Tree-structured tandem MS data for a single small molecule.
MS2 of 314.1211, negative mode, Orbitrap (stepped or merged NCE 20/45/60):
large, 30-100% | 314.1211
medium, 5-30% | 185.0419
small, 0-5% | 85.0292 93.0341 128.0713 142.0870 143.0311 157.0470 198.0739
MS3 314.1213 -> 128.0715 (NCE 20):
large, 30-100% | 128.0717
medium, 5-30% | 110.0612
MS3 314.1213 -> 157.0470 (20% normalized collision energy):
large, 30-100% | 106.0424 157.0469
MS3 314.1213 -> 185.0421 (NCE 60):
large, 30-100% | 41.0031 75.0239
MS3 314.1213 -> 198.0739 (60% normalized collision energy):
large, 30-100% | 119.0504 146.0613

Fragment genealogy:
C15H18F2NO4- -(C9H8F2O2)-> C6H10NO2-
C15H18F2NO4- -(C7H11NO3)-> C8H7F2O-
C15H18F2NO4- -(C6H11NO2)-> C9H7F2O2-
C15H18F2NO4- -(C5H8O3)-> C10H10F2NO-
- What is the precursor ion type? [M-H]-
- What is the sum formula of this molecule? C15H19F2NO4
- 2D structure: O=C(O)CCCN1CCOC(c2ccc(OC(F)F)cc2)C1
